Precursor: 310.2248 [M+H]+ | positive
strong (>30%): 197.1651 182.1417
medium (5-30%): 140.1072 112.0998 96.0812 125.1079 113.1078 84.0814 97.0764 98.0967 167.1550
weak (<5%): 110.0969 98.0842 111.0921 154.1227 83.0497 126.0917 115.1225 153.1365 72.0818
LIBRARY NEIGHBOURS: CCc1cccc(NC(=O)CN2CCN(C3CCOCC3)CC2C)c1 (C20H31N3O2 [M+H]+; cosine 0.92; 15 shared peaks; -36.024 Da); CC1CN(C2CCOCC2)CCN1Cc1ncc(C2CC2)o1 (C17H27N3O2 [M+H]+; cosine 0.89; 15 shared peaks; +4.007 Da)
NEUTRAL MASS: 309.2165
FORMULA: C15H27N5O2
GROUPS: tertiary amine, piperazine
SMILES: C1(C)CN(C2CCOCC2)CCN1Cc1nc(N(C)C)no1
NAME: N,N-dimethyl-5-{[(2S)-2-methyl-4-(oxan-4-yl)piperazin-1-yl]methyl}-1,2,4-oxadiazol-3-amine
INSTRUMENT: Bruker timsTOF Pro 2
COLLISION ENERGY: 40 eV
CCS: 174.6
